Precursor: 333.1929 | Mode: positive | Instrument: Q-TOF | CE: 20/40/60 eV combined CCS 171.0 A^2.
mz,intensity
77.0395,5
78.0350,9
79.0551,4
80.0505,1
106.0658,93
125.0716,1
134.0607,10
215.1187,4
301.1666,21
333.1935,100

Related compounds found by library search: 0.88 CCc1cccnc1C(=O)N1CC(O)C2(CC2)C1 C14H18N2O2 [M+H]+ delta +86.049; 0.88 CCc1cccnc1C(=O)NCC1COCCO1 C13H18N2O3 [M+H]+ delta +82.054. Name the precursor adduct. [M+H]+. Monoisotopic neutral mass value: 332.1848. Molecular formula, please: C17H24N4O3. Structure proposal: CCc1cccnc1C(=O)N1CCC2C(C1)NC(=O)N2CCOC. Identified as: (3aR,7aS)-5-(3-ethylpyridine-2-carbonyl)-1-(2-methoxyethyl)-octahydro-1H-imidazo[4,5-c]pyridin-2-one.
